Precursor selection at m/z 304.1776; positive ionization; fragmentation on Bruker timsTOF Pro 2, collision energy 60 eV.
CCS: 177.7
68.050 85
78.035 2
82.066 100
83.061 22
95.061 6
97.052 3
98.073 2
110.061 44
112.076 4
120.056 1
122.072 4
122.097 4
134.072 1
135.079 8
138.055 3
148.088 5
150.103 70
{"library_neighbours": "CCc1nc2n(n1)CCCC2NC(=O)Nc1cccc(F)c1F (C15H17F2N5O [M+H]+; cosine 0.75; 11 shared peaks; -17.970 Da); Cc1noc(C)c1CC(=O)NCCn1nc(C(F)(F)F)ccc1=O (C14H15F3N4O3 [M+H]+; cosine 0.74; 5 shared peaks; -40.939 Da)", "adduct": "[M+H]+", "formula": "C15H21N5O2", "fragments": "150.103 C8H12N3+; 148.088 C8H10N3+; 112.076 C6H10NO+; 110.061 C6H8NO+; 95.061 C5H7N2+; 83.061 C4H7N2+; 82.066 C5H8N+; 68.050 C4H6N+", "smiles": "CCc1nc2n(n1)CCCC2NC(=O)c1oc(CC)nc1C"}
